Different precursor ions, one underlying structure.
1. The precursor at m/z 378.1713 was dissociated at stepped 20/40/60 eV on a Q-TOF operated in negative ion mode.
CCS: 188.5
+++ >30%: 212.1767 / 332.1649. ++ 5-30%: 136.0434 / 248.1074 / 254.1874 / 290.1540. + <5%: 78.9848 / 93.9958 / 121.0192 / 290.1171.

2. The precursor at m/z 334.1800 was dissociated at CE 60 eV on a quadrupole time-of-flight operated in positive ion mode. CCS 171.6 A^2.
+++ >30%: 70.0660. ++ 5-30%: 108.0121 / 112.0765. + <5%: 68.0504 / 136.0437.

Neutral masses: 333.1731 from 378.1713 as [M+HCOO]-, 333.1727 from 334.1800 as [M+H]+.
Which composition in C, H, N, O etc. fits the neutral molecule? C14H27N3O4S. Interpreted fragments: from the [M+HCOO]- precursor, 332.1649 C14H26N3O4S-, 290.1540 C12H24N3O3S-, 254.1874 C13H24N3O2-, 212.1767 C11H22N3O-, 136.0434 C4H10NO2S-. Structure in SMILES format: CC(=O)N1CCCC1C(=O)NCCCN(C(C)C)S(C)(=O)=O.
